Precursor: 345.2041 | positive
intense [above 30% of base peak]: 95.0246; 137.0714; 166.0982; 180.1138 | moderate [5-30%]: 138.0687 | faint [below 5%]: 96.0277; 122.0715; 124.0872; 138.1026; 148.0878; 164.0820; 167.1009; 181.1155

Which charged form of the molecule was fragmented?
[M+H]+
Formula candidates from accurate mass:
C17H24N6O2 (+2.2 ppm), C22H26F2O (+4.8 ppm), C12H24F4N6O (+6.0 ppm); 38 CHNOPSFCl formulas within 10 ppm
Best-fit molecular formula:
C17H24N6O2
Assigned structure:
CCCn1cc(C(=O)N2CCOC(c3ccnc(N(C)C)n3)C2)cn1
MS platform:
Bruker timsTOF Pro 2
Which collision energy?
40 eV
Collision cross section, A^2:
187.7
